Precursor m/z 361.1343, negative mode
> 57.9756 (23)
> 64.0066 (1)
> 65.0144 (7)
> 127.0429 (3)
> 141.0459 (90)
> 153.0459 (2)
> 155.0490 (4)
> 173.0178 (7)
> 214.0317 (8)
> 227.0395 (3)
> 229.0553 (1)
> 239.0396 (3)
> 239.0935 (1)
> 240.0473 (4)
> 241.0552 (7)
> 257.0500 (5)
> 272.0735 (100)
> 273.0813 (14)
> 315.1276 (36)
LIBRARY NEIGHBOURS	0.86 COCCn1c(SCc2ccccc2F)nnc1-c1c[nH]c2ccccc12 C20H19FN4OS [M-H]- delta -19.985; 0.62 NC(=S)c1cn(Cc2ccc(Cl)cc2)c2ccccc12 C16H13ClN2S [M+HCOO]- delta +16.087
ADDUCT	[M+HCOO]-
FORMULA	C16H20N4OS
FRAGMENTS	315.1276 C16H19N4OS-, 273.0813 C13H13N4OS-, 214.0317 C10H6N4S-
SMILES	COCCn1c(SC(C)C)nnc1-c1c[nH]c2ccccc12
INSTRUMENT	Orbitrap ID-X, MSn scans merged into one pseudo-MS2
COLLISION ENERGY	stepped or merged NCE 20/30/40/60
